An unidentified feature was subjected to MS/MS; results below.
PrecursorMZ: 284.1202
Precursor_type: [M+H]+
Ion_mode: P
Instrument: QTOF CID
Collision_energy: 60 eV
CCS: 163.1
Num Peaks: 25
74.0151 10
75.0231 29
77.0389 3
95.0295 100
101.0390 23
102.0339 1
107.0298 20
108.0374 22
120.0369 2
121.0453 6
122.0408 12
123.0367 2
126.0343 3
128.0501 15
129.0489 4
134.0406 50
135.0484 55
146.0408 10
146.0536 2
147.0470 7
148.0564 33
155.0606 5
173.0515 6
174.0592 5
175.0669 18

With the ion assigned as [M+H]+, the free molecule has mass 284.1202 - 1.0073 = 283.1129.
Taking C16H14FN3O from the 21 candidates at 10 ppm (+2.9 ppm error, RDBE 11).
Consistent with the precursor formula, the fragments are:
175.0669 C10H8FN2+, loss of C6H7NO
173.0515 C10H6FN2+, loss of C6H9NO
146.0408 C9H5FN+, loss of C7H10N2O
95.0295 C6H4F+, loss of C10H11N3O
75.0231 C6H3+, loss of C10H12FN3O
Observed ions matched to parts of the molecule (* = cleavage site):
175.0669 *Cc1ccn(-c2cccc(F)c2)n1
173.0515 *Cc1ccn(-c2cccc(F)c2)n1
95.0295 *c1cccc(F)c1
75.0231 *c1cccc(*)c1
With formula C16H14FN3O, the structure that explains the spectrum is n1(Cc2ccn(-c3cccc(F)c3)n2)ccc(C)cc1=O.
